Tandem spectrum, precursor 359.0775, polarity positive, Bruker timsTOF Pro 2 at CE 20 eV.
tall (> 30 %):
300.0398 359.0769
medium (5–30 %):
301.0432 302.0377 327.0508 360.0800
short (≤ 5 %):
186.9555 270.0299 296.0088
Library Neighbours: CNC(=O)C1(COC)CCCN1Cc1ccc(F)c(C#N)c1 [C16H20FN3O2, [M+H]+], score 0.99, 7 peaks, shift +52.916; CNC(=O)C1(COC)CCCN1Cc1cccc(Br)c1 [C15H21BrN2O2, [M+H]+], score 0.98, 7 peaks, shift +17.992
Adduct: [M+H]+
Neutral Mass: 358.0692
Formula: C15H20BrFN2O2
Precursor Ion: C15H21BrFN2O2+
Fragments: 327.0508 C14H17BrFN2O+; 300.0398 C13H16BrFNO+; 186.9555 C7H5BrF+
Neutral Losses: CH4O (methanol) to 327.0508
Smiles: CNC(=O)C1(COC)CCCN1Cc1c(F)cccc1Br
